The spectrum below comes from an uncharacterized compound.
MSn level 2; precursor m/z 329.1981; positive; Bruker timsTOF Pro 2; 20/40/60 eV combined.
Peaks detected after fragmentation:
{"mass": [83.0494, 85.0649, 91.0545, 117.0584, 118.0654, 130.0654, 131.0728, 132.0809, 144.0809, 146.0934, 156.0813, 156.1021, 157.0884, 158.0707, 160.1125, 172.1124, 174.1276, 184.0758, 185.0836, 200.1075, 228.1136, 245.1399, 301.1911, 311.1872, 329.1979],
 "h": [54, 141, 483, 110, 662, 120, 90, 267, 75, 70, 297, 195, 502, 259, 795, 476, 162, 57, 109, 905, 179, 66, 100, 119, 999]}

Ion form [M+H]+; neutral M computed as 329.1981 - 1.0073 = 328.1908.
At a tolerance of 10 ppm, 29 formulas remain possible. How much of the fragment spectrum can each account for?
C9H26FN8O2P +2.4 ppm, 64%
C18H24N4O2 +2.7 ppm, 98%
C13H25ClN8 +5.3 ppm, 62%
C11H21FN10O +7.4 ppm, 87%
C23H24N2 -9.5 ppm, 62%
The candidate C18H24N4O2 wins on explained fragment intensity; error +2.7 ppm, RDBE 9.
Fragment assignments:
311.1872 C18H23N4O+, loss of water (H2O)
228.1136 C13H14N3O+, loss of C5H11NO
158.0707 C9H8N3+, loss of C9H17NO2
91.0545 C7H7+, loss of C11H18N4O2
85.0649 C5H9O+, loss of C13H16N4O
The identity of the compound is Cc1ccc(-n2nnc(C(=O)NCC3CCCO3)c2C(C)C)cc1, formula C18H24N4O2.
